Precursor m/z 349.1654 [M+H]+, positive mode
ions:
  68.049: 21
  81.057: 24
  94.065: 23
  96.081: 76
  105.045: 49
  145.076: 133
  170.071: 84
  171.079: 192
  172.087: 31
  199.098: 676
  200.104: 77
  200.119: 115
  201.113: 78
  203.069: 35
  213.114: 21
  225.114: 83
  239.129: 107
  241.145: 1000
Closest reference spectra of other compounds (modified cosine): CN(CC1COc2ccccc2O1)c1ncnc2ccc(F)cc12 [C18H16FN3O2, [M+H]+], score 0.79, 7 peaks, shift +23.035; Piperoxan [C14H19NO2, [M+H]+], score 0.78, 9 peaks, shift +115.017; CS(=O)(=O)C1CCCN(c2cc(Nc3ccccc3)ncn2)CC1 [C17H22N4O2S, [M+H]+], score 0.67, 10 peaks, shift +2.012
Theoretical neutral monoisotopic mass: 348.1586
From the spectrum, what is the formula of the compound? C20H20N4O2
Key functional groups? benzene ring, pyridine, pyrimidine
Write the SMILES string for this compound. Cc1cc(N(C)CC2COc3ccccc3O2)nc(-c2cccnc2)n1
Which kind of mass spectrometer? Orbitrap ID-X
Which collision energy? NCE 60%
